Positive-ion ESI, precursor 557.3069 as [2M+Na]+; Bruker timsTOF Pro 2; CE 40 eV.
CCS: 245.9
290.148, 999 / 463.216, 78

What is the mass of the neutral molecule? 267.1583
Empirical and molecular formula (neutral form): C13H21N3O3
DBE: 5
